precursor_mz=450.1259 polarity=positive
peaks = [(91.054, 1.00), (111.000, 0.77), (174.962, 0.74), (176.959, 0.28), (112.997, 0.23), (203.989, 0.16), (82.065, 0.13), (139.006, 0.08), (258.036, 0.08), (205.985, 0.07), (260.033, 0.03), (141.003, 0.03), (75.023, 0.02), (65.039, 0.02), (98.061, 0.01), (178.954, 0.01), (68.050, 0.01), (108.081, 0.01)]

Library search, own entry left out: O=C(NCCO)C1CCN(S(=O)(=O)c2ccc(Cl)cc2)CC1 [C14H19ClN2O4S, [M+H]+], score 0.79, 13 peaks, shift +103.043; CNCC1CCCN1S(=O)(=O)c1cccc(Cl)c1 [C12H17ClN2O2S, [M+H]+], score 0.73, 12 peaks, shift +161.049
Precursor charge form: [M+H]+
Exact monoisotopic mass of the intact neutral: 449.1176
Possible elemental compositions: C21H24ClN3O4S (+2.3 ppm), C14H27NO13S (-3.8 ppm), C13H21FN9O4PS (+6.1 ppm), C18H26Cl2FN5OS (-7.3 ppm), C16H24F5N3O2S2 (-9.8 ppm); 277 CHNOPSFCl formulas within 10 ppm
So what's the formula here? C21H24ClN3O4S
Deduced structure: O=C(CNC(=O)C1CCN(S(=O)(=O)c2ccc(Cl)cc2)CC1)NCc1ccccc1
Instrument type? Bruker timsTOF Pro 2
Collision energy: 60 eV
Collision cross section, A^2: 203.9
